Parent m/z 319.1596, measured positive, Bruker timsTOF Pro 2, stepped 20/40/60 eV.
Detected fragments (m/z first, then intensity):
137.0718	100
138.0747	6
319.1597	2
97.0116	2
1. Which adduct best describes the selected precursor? [M+H]+
2. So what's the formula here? C16H22N4OS
3. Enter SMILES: Cc1nn(C)c(C)c1C(=O)N1CCN(Cc2ccsc2)CC1
